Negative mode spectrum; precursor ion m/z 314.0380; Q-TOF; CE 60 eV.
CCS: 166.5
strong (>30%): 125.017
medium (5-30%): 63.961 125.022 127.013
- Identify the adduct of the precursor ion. [M-H]-
- Theoretical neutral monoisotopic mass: 315.0444
- Which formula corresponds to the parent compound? C12H14ClN3O3S
- Write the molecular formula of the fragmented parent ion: C12H13ClN3O3S-
- Major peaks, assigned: 125.017 C7H6Cl-; 63.961 O2S-
- m/z 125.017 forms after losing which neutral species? C5H7N3O3S
- What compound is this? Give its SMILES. CCCn1c(O)nnc1S(=O)(=O)Cc1cccc(Cl)c1
